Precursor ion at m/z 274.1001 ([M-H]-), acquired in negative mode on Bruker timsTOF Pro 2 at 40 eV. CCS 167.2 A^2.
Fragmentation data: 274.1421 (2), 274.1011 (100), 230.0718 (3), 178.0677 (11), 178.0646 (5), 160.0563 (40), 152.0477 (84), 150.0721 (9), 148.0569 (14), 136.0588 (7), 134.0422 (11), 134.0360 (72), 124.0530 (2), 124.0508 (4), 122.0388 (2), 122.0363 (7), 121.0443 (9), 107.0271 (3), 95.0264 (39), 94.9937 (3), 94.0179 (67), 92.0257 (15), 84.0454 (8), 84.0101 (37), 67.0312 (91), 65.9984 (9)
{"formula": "C14H14FN3O2", "smiles": "O=C(c1cn[nH]c1)N1CC(O)CC1c1ccc(F)cc1", "name": "5-(4-fluorophenyl)-1-(1H-pyrazole-4-carbonyl)pyrrolidin-3-ol"}
